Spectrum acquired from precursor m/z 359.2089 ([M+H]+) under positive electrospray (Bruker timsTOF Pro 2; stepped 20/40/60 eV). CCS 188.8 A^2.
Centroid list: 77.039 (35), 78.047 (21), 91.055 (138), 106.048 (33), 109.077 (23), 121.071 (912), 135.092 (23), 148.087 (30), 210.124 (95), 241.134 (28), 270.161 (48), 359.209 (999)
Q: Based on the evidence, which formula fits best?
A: C19H26N4O3
Q: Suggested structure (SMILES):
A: O(C)CC(=O)NC1CN(Cc2cccc(OC)c2)CC1c1nccn1C
Q: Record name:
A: 2-methoxy-N-[(3S,4R)-1-[(3-methoxyphenyl)methyl]-4-(1-methyl-1H-imidazol-2-yl)pyrrolidin-3-yl]acetamide
